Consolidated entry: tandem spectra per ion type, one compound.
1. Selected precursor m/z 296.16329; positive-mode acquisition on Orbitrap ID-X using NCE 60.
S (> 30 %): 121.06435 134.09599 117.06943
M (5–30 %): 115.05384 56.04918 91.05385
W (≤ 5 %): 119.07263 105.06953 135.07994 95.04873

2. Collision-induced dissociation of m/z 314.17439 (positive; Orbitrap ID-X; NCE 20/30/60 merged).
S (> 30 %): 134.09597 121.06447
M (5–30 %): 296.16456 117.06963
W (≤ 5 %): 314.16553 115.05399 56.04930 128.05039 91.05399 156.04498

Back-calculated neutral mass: 313.1666 from 296.16329 as [M+H-H2O]+, 313.1671 from 314.17439 as [M+H]+.
Formula	C19H23NO3
Fragments	from the [M+H]+ precursor, 296.16456 C19H22NO2+; 134.09597 C9H12N+; 121.06447 C8H9O+; 117.06963 C9H9+; 115.05399 C9H7+
Smiles	COc1ccc(CCC(=O)NCC(C)(O)c2ccccc2)cc1
